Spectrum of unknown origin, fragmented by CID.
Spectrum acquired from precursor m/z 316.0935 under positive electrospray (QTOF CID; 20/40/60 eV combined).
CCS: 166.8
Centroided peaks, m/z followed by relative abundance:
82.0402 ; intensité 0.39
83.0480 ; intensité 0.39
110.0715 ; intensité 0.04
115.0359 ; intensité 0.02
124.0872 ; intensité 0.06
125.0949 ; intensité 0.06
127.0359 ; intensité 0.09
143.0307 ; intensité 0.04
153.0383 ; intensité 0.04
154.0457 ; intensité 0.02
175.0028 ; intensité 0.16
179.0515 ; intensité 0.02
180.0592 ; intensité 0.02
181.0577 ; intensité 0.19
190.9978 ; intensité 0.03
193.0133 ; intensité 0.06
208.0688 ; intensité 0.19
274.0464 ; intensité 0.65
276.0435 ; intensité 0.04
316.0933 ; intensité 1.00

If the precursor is [M+H]+, then M = 316.0935 - 1.0073 = 315.0862 Da.
A 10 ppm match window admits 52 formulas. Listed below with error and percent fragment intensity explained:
C13H15F2N3O2S +2.9 ppm, 98%
C10H14ClN7O3 +4.9 ppm, 98%
C9H14N7O4P +5.5 ppm, 98%
Fragments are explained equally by C13H15F2N3O2S and C10H14ClN7O3; identified formula C13H15F2N3O2S (+2.9 ppm, RDBE 7).
Interpreting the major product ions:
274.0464 C10H10F2N3O2S+, loss of propene (C3H6)
193.0133 C7H7F2O2S+, loss of C6H9N3
175.0028 C7H5F2OS+, loss of C6H11N3O
127.0359 C7H5F2+, loss of C6H11N3O2S
82.0402 C3H4N3+, loss of C10H12F2O2S
Fragment-to-structure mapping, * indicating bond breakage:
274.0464 *n1ccc(NS(=O)(=O)c2cc(C)c(F)cc2F)n1
193.0133 *S(=O)(=O)c1cc(C)c(F)cc1F
127.0359 *c1cc(C)c(F)cc1F
82.0402 *Nc1ccn(*)n1
We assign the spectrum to 2,4-difluoro-5-methyl-N-[1-(propan-2-yl)-1H-pyrazol-3-yl]benzene-1-sulfonamide, formula C13H15F2N3O2S, SMILES Cc1cc(S(=O)(=O)Nc2ccn(C(C)C)n2)c(F)cc1F.
